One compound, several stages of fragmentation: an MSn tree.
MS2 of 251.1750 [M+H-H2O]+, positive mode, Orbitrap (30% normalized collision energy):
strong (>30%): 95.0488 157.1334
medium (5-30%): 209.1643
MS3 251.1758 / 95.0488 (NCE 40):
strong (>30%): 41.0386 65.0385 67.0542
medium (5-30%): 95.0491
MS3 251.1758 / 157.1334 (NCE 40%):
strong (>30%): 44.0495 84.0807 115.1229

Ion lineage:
C14H23N2O2+, minus C8H16N2O gives C6H7O+
C14H23N2O2+, minus C6H6O gives C8H17N2O+
Neutral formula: C14H24N2O3
SMILES: CC(=O)N1CCC(CN(C)C(=O)C2(O)CCCC2)C1
